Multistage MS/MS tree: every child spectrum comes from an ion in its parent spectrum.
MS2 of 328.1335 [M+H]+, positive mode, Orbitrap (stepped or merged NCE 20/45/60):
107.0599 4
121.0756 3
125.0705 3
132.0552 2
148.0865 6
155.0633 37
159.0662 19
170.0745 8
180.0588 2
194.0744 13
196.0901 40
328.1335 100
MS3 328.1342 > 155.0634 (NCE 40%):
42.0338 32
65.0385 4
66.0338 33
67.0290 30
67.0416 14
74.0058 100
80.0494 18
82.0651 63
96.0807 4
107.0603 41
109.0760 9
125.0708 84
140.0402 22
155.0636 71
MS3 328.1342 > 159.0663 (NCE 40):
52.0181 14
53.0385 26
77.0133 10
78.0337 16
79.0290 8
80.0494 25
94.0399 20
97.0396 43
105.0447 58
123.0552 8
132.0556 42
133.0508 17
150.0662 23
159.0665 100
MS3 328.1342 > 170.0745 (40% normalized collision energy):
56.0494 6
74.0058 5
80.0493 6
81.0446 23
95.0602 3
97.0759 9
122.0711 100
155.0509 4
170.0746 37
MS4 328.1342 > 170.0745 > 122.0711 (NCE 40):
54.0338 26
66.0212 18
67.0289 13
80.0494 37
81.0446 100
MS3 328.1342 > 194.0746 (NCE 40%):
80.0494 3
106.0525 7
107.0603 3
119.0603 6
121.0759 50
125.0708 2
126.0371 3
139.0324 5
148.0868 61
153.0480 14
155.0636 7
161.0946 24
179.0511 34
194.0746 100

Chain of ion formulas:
C15H18N7S+ -(C7H11N3S)-> C8H7N4+
C15H18N7S+ -(C8H6N4)-> C7H12N3S+ -(CH4S)-> C6H8N3+
C15H18N7S+ -(C6H6N4)-> C9H12N3S+
1. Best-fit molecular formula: C15H17N7S
2. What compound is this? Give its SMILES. CSc1nc(C)cc(N(C)C2CN(c3nccnc3C#N)C2)n1
3. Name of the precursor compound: 3-(3-{methyl[6-methyl-2-(methylsulfanyl)pyrimidin-4-yl]amino}azetidin-1-yl)pyrazine-2-carbonitrile
